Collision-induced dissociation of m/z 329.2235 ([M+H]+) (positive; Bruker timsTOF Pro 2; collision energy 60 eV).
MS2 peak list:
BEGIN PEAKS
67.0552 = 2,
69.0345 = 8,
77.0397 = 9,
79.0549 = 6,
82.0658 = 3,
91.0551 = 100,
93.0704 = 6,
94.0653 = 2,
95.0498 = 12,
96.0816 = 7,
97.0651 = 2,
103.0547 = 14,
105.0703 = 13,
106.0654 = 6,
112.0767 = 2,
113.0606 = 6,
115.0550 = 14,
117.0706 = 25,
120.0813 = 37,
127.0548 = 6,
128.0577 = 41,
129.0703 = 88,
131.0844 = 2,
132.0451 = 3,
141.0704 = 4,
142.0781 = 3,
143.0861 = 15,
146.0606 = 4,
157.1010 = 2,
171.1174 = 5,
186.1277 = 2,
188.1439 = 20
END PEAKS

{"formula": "C20H28N2O2", "smiles": "c1ccccc1C1CN(C(=O)C(CN)C2CCOC2)C2CCCC12"}
